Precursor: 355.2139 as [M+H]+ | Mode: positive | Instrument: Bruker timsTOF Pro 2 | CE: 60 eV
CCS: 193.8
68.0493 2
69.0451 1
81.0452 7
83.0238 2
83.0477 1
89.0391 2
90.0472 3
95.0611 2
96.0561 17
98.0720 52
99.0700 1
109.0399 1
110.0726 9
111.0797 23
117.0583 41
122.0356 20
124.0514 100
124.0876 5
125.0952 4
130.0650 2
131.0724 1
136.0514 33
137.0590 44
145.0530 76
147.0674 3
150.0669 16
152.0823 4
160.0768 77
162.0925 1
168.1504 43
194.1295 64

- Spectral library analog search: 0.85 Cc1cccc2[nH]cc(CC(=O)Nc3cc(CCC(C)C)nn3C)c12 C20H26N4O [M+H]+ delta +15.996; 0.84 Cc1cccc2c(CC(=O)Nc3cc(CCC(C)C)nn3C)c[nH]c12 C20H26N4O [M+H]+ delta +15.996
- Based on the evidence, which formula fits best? C20H26N4O2
- Precursor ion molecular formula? C20H27N4O2+
- Annotate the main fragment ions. 194.1295 C10H16N3O+, 160.0768 C10H10NO+, 124.0514 C5H6N3O+
- Can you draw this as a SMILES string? COc1ccc2[nH]cc(CC(=O)Nc3cc(CCC(C)C)nn3C)c2c1
